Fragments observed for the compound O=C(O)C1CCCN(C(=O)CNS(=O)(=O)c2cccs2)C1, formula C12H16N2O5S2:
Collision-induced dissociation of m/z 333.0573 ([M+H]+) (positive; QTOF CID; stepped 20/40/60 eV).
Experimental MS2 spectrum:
- Medium (5 to 30%): 84.081 [C5H10N+]	112.077 [C6H10NO+]	151.087 [C8H11N2O+]	169.098 [C8H13N2O2+]	98.990	130.087 [C6H12NO2+]	287.053 [C11H15N2O3S2+]
- Strong (over 30%): 249.055 [C8H13N2O5S+]	146.958 [C4H3O2S2+]	333.058 [C12H17N2O5S2+]	152.072 [C8H10NO2+]	315.047 [C12H15N2O4S2+]
CCS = 168.3
